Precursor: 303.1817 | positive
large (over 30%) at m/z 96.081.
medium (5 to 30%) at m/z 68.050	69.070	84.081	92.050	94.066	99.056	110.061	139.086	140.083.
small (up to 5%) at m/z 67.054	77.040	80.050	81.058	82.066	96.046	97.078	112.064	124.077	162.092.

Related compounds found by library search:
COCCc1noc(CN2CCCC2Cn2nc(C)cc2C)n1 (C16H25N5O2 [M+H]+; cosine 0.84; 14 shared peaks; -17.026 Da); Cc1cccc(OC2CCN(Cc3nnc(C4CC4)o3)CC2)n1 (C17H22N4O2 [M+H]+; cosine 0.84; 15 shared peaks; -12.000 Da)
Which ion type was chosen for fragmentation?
[M+H]+
Neutral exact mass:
302.1743
Best-fit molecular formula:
C16H22N4O2
Formula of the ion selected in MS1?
C16H23N4O2+
Equivalents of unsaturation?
8
Structure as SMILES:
CCc1nnc(CN2CCC(Oc3cccc(C)n3)CC2)o1
Which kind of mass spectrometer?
Bruker timsTOF Pro 2
Which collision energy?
60 eV
Collision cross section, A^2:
167.1
